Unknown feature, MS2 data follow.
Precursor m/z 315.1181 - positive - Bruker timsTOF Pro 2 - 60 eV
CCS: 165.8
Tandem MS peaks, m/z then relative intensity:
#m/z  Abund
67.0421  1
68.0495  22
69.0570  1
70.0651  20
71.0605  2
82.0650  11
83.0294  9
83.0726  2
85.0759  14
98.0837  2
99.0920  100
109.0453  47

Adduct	[M+H]+
Formula	C14H19FN2O3S
Smiles	C1CN(C(C)=O)CCN(S(=O)(=O)c2cc(F)ccc2C)C1
